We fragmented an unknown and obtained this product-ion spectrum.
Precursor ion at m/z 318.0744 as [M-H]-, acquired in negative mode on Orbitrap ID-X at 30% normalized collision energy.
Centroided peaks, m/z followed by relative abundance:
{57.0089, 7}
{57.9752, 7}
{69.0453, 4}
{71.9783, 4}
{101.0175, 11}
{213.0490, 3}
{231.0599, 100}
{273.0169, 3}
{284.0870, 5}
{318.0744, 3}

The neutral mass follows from [M-H]- as 318.0744 + 1.0073 = 319.0817 Da.
Tolerance 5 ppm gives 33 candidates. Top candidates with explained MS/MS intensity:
C7H19ClFN7S2 +0.3 ppm, 93%
C9H16F3N3O4S +1.0 ppm, 95%
C15H17N3OS2 +1.2 ppm, 95%
Candidate C15H17N3OS2 preferred (+1.2 ppm, RDBE 9); candidates such as C9H16F3N3O4S achieve the same coverage only with more heteroatom kinds.
Can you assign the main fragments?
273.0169 C13H9N2OS2-, loss of dimethylamine or ethylamine (C2H7N)
231.0599 C12H11N2OS-, loss of C3H5NS
101.0175 C3H5N2S-, loss of C12H11NOS
71.9783 CN2S-, loss of C14H16NOS
57.9752 CNS-, loss of C14H16N2OS
57.0089 CHN2O-, loss of C14H15NS2
Observed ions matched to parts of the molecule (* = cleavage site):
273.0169 *C(=S)NNC(=O)c1csc(C)c1-c1ccccc1
231.0599 *NNC(=O)c1csc(C)c1-c1ccccc1
101.0175 *NC(=S)NCC
57.0089 *NNC(*)=O
The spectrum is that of N-ethyl-2-[(5-methyl-4-phenyl-3-thienyl)carbonyl]hydrazinecarbothioamide, C15H17N3OS2, SMILES N(CC)C(=S)NNC(=O)c1csc(C)c1-c1ccccc1.
